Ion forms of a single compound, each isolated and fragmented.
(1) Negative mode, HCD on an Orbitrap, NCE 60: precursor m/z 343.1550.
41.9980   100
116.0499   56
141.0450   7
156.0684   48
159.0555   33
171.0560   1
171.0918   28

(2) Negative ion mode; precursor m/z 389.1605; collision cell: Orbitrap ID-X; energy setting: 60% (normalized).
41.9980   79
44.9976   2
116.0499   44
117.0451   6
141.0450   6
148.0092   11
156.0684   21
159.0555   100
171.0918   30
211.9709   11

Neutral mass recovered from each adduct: 344.1623 from 343.1550 as [M-H]-; 344.1623 from 389.1605 as [M+HCOO]-.
- From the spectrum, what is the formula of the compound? C21H20N4O
- Annotate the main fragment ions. from the [M+HCOO]- precursor, 171.0918 C11H11N2-; 159.0555 C9H7N2O-; 156.0684 C10H8N2-; 116.0499 C8H6N-; 41.9980 CNO-
- Propose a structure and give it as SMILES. Cn1nccc1-c1ccc(CCNC(=O)c2cc3ccccc3[nH]2)cc1
